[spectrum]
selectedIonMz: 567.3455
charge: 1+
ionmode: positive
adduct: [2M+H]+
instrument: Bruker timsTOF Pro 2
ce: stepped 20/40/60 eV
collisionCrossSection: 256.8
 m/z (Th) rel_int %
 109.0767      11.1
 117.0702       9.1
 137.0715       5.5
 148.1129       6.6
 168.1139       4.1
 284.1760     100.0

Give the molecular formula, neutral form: C17H21N3O. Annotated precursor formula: C34H43N6O2+. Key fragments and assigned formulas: 284.1760 C17H22N3O+, 117.0702 C9H9+, 109.0767 C6H9N2+. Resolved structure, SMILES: Cc1n[nH]c(C)c1CC(=O)N(C)C1Cc2ccccc2C1.
